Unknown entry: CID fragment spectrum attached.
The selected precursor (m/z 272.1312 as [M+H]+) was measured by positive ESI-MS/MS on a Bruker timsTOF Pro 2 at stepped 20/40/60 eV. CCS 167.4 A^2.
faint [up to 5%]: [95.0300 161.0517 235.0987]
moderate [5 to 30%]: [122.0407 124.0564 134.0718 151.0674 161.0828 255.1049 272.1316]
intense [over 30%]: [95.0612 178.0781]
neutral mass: 271.1233
precursor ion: C14H15FN5+
fragments: 255.1049 C14H12FN4+; 235.0987 C14H11N4+; 178.0781 C9H9FN3+; 161.0828 C8H9N4+; 95.0612 C5H7N2+
neutral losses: H3N (ammonia) to 255.1049
formula: C14H14FN5
rdbe: 10
groups: aniline nitrogen, benzene ring, pyrazole, aryl fluoride
smiles: Cc1cc(CNc2cnn(-c3ccccc3F)c2)[nH]n1
